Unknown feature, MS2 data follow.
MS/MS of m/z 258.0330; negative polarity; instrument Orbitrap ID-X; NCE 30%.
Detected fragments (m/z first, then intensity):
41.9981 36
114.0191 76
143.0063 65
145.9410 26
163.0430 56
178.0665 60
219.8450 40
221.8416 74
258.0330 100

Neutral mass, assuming [M-H]-: 258.0330 + 1.0073 = 259.0403 Da.
Taking C11H11ClFNO3 from the 15 candidates at 5 ppm (-3.4 ppm error, RDBE 6).
Breaking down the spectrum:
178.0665 C10H9FNO-, loss of CHClO2
163.0430 C9H6FNO-, loss of C2H4ClO2
143.0063 C7H5ClF-, loss of C4H5NO3
114.0191 C4H4NO3-, loss of C7H6ClF
41.9981 CNO-, loss of C10H10ClFO2; cyanate
Q: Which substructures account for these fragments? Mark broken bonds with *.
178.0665 *c1cc(F)c(C)cc1C(=O)NC(*)C
143.0063 *c1cc(C)c(F)cc1Cl
114.0191 *C(=O)NC(C)C(=O)O
Structure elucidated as Cc1cc(C(=O)NC(C)C(=O)O)c(Cl)cc1F; its formula is C11H11ClFNO3.
